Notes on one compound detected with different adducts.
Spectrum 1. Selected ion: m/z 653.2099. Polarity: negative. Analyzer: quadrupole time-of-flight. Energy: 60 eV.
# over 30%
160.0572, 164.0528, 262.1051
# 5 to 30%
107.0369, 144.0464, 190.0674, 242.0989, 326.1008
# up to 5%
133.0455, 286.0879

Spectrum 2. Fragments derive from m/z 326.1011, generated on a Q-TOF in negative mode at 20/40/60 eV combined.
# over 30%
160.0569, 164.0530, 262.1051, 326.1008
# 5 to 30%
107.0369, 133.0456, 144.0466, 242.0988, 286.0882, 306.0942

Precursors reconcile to 327.1086 from 653.2099 as [2M-H]-, 327.1084 from 326.1011 as [M-H]-.
- Anyone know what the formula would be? C16H16F3NO3
- Can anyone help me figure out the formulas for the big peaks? from the [M-H]- precursor, 262.1051 C15H14F2NO-, 242.0988 C15H13FNO-, 164.0530 C6H8F2NO2-, 160.0569 C10H7FN-, 133.0456 C9H6F-
- SMILES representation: O=C(O)C1CN(C(=O)C2CCc3cc(F)ccc32)CC1C(F)F
